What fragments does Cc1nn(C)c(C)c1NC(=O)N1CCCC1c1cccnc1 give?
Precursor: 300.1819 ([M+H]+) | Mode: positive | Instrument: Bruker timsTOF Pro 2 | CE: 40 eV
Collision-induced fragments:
m/z	Intensität
152.0827	100
149.1082	8
132.0813	6
80.0498	5
109.0766	4
83.0607	4
130.0657	4
106.0657	3
110.0836	3
117.0580	3
137.0588	3
